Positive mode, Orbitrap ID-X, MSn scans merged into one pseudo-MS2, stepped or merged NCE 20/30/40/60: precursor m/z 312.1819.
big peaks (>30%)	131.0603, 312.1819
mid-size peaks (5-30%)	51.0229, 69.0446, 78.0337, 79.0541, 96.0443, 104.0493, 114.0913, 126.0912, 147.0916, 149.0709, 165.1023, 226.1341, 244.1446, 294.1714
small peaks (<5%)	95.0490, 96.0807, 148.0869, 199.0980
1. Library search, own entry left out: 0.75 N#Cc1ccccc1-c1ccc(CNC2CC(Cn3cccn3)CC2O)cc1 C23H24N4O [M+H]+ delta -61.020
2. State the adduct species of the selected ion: [M+H]+
3. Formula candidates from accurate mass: C17H21N5O (0.0 ppm), C13H26FNO6 (+0.7 ppm), C9H25N7O3S (+2.1 ppm), C14H22FN5O2 (-3.6 ppm); 9 CHNOPSFCl formulas within 5 ppm
4. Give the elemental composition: C17H21N5O
5. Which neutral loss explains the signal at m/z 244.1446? C3H4N2
6. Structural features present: alcohol; secondary amine; pyridine; pyrazole
7. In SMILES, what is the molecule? OC1CC(Cn2cccn2)CC1NCc1cc2ccccn2n1
